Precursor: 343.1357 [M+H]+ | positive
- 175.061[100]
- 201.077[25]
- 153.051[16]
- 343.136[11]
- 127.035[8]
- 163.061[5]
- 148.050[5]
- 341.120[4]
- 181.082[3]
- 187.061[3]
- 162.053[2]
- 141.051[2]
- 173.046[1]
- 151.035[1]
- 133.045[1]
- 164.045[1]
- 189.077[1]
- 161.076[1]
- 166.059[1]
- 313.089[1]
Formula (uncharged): C18H16F2N4O. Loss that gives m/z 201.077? C8H8F2. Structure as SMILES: c1cc2c(=O)[nH]cnc2c(N2CCC(c3ccc(F)c(F)c3)CC2)n1. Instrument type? Orbitrap ID-X. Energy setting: 45% (normalized).
